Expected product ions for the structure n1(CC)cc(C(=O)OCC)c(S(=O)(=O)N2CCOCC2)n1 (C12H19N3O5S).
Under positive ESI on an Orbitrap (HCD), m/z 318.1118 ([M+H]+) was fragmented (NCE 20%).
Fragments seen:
84.044 7 C4H6NO+
85.052 34 C4H7NO+
100.039 10
125.071 2 C6H9N2O+
155.027 100
171.022 9 C6H7N2O2S+
173.038 9 C6H9N2O2S+
189.033 9 C6H9N2O3S+
208.108 3
272.070 50 C10H14N3O4S+
290.081 2 C10H16N3O5S+
318.109 3
